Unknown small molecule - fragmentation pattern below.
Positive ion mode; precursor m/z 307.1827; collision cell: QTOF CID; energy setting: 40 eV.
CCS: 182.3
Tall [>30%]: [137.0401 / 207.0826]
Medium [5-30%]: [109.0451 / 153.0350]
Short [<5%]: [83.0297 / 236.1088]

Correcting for [M+H]+, the parent compound comes out at 307.1827 - 1.0073 = 306.1754 Da.
The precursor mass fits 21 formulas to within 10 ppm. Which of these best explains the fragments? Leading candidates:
C10H23FN8S +1.2 ppm, 100%
C9H22N8O4 -3.2 ppm, 84%
C17H23FN2O2 +3.5 ppm, 100%
C12H24ClFN6 +6.3 ppm, 85%
C20H22N2O +7.2 ppm, 84%
Fragment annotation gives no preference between C17H23FN2O2 and C10H23FN8S; C17H23FN2O2 is the formula (+3.5 ppm, RDBE 7).
Given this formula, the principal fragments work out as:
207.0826 C12H12FO2+, loss of C5H12N2
153.0350 C8H6FO2+, loss of C9H18N2
137.0401 C8H6FO+, loss of C9H18N2O
109.0451 C7H6F+, loss of C10H18N2O2; fluorobenzyl
The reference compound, NC1CCCN(C(=O)c2ccc(F)c(COCC3CC3)c2)C1, has the formula C17H23FN2O2.
